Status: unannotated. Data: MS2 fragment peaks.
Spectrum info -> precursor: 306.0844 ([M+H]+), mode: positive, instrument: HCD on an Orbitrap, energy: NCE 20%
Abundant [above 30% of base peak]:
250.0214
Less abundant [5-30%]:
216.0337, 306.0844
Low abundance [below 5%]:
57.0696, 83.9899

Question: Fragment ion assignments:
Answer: 250.0214 C9H8N5S2+; 216.0337 C9H6N5S+
Question: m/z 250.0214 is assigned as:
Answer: C9H8N5S2+
Question: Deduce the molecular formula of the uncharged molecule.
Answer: C13H15N5S2
Question: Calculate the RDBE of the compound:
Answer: 9
Question: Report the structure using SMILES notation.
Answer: CC(C)(C)SCc1nnc2sc(-c3cccnc3)nn12
